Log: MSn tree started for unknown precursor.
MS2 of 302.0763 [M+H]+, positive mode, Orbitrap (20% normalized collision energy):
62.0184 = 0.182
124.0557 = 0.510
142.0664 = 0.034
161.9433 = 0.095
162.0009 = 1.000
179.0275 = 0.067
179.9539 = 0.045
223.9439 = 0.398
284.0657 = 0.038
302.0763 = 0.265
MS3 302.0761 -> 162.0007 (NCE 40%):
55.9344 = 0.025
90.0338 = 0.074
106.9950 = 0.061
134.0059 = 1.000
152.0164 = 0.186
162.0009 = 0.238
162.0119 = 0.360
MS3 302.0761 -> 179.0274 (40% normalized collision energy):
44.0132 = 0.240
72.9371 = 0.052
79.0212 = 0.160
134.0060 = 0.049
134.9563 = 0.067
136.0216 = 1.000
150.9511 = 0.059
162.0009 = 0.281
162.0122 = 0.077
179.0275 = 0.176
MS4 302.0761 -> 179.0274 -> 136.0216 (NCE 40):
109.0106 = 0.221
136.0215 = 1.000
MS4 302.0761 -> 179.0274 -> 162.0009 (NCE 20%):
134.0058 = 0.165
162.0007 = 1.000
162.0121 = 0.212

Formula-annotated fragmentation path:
C15H13FN3OS+ -(C7H9FN2)-> C8H4NOS+
C15H13FN3OS+ -(C7H6FN)-> C8H7N2OS+ -(CHNO)-> C7H6NS+
C15H13FN3OS+ -(C7H6FN)-> C8H7N2OS+ -(H3N)-> C8H4NOS+
FORMULA	C15H12FN3OS
SMILES	CC(NC(=O)c1ccc2ncsc2c1)c1ncccc1F
